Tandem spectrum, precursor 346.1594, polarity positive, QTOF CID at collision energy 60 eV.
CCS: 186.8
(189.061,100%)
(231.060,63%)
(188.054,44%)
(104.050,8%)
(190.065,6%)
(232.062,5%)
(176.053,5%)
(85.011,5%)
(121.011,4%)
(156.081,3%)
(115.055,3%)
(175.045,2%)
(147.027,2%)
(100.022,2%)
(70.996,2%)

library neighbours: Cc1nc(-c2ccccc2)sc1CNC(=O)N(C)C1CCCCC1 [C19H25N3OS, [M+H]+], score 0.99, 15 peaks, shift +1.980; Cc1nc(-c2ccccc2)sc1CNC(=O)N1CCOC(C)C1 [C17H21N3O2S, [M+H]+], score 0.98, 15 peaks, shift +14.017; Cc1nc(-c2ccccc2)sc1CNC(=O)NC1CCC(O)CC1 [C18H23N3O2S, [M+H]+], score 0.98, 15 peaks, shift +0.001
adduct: [M+H]+
candidate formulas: C18H20F5N (+1.5 ppm), C9H25FN7O2PS (+2.6 ppm), C18H23N3O2S (+3.0 ppm), C11H28N3O5PS (+9.8 ppm), C15H25Cl2N5 (+9.9 ppm); 58 CHNOPSFCl formulas within 10 ppm
formula: C18H23N3O2S
precursor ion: C18H24N3O2S+
smiles: C1CCC(CO)CN1C(=O)NCc1sc(-c2ccccc2)nc1C
